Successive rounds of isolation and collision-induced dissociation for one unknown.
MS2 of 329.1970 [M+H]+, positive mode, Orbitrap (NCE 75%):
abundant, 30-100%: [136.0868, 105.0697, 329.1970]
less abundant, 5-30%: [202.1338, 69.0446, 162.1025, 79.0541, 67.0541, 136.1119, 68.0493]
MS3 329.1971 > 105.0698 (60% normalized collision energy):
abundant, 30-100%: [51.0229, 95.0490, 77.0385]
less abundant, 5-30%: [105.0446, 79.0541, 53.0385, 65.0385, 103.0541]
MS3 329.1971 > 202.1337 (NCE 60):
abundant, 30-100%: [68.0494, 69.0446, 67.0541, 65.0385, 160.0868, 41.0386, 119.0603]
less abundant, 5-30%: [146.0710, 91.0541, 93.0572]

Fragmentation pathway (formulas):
C18H25N4O2+ -(C10H16N4O2)-> C8H9+
C18H25N4O2+ -(C6H9NO2)-> C12H16N3+
1. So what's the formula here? C18H24N4O2
2. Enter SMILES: CN1CC2(CC3CCC(C2)N3c2ccnc(C3CC3)n2)OCC1=O
